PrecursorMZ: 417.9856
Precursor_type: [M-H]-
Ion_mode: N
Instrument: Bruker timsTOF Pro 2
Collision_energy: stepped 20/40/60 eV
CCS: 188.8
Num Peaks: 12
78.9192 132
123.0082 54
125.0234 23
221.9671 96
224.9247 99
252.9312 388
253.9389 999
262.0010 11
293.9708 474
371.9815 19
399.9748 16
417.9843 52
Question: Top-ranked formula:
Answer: C17H14BrN3O3S
Question: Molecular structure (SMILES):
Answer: C=CCn1c(SCc2cc(=O)c(O)co2)nnc1-c1ccc(Br)cc1
